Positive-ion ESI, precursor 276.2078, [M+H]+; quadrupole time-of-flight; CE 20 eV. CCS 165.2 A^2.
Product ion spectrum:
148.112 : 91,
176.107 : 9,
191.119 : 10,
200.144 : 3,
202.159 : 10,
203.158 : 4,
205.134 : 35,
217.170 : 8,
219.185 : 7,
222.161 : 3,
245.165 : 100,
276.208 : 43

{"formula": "C16H25N3O", "smiles": "CNC(=O)c1ccc(C2CCCCN2CC2CC2)n1C"}
